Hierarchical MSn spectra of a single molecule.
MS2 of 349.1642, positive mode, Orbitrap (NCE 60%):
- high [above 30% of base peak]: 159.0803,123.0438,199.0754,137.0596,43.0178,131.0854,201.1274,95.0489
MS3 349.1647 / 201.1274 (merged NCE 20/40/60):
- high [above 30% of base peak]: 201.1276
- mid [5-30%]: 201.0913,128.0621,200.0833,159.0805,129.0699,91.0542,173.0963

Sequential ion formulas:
C19H25O6+, minus C5H8O5 gives C14H17O+
Note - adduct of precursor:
[M+H]+
Give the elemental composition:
C19H24O6
Structure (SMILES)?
CC(=O)OC1CCC(C)C2(C)C(OC(C)=O)c3c(C)coc3C(=O)C12
